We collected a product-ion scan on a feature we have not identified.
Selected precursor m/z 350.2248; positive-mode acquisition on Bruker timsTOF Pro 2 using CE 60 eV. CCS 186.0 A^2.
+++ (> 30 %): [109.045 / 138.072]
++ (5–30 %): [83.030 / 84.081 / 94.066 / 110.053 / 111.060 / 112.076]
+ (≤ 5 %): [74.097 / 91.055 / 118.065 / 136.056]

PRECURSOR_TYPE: [M+H]+
What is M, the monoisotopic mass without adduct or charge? 349.2166
Fragmentation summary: 138.072 C8H9FN+; 112.076 C6H10NO+; 110.053 C7H7F+; 109.045 C7H6F+; 84.081 C5H10N+
Give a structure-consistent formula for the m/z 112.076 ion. C6H10NO+
Fragment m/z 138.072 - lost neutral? C11H20N2O2
Neutral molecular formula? C19H28FN3O2
How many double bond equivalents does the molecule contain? 7
What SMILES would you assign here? Cc1cc(NCC(=O)N2CCC(C(=O)N(C)C(C)C)CC2)ccc1F
